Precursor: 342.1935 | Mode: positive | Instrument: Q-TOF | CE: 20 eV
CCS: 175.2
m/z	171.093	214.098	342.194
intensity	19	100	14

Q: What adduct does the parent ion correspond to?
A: [M+H]+
Q: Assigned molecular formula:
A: C18H23N5O2
Q: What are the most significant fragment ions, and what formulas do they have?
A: 214.098 C12H12N3O+; 171.093 C11H11N2+
Q: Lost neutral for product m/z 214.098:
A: C6H12N2O
Q: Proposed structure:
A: CC(=O)N1CCN(C(=O)NC(c2ccccc2)c2nccn2C)CC1
